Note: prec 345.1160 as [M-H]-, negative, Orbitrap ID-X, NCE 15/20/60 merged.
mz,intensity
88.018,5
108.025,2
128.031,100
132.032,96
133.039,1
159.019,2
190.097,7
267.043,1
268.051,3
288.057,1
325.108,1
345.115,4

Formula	C17H16F2N4O2
Smiles	CN(C)Cc1noc2ccc(NC(=O)Nc3c(F)cccc3F)cc12
